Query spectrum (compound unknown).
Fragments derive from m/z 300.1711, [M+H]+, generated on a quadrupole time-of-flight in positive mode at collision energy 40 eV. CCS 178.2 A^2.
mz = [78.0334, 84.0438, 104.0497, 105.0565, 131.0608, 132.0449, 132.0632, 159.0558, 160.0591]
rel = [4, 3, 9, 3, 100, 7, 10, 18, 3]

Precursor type [M+H]+; M(neutral) = 300.1711 - 1.0073 = 299.1638 Da.
Even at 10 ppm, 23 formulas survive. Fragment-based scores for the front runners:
C10H21N9S -0.8 ppm, 70%
C17H21N3O2 +1.5 ppm, 86%
C10H18FN9O +6.6 ppm, 81%
The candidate C17H21N3O2 wins on explained fragment intensity; error +1.5 ppm, RDBE 9.
Interpreting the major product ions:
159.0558 C9H7N2O+, loss of C8H15NO
132.0449 C8H6NO+, loss of C9H16N2O
131.0608 C8H7N2+, loss of C9H15NO2
104.0497 C7H6N+, loss of C10H16N2O2
78.0334 C5H4N+, loss of C12H18N2O2
Proposed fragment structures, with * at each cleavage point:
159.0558 *C(=O)Cc1cnn2ccccc12
131.0608 *Cc1cnn2ccccc12
The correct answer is 1-(2-cyclopropyl-6-methylmorpholin-4-yl)-2-{pyrazolo[1,5-a]pyridin-3-yl}ethan-1-one, C17H21N3O2, SMILES CC1CN(C(=O)Cc2cnn3ccccc23)CC(C2CC2)O1.
